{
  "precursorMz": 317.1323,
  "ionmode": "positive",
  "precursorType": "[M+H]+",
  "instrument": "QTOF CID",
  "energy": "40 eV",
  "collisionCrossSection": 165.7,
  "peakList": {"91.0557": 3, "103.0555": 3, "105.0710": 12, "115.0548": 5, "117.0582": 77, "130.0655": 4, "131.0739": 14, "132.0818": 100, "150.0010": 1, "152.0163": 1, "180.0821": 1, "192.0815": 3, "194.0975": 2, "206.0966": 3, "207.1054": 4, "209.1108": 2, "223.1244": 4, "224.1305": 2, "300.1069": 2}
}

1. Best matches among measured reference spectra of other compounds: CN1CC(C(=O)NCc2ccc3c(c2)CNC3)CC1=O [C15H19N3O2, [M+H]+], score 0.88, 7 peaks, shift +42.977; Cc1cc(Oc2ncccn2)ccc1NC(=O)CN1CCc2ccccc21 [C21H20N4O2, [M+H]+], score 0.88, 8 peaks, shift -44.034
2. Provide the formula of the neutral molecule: C17H20N2O2S
3. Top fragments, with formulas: 223.1244 C15H15N2+, 207.1054 C15H13N+, 132.0818 C9H10N+, 131.0739 C9H9N+, 130.0655 C9H8N+, 117.0582 C8H7N+, 115.0548 C9H7+, 105.0710 C8H9+
4. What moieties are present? sulfone; secondary amine; aniline nitrogen; benzene ring
5. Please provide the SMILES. CCS(=O)(=O)c1ccccc1NCc1ccc2c(c1)CNC2
6. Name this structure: N-[(2,3-dihydro-1H-isoindol-5-yl)methyl]-2-(ethanesulfonyl)aniline
